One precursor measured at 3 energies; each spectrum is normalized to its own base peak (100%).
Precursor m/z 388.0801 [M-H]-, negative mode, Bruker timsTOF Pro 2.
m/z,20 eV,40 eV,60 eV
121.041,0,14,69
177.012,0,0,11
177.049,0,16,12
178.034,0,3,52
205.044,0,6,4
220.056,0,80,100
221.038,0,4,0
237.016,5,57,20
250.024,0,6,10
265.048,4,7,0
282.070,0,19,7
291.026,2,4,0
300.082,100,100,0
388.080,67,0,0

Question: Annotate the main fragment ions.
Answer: 237.016 C10H9N2OS2-; 177.049 C9H9N2S-; 177.012 C8H5N2OS-
Question: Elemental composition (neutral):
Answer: C18H19N3O3S2
Question: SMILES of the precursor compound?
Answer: CC(Sc1nc2sc3c(c2c(=O)[nH]1)CCCC3)C(=O)NCc1ccco1
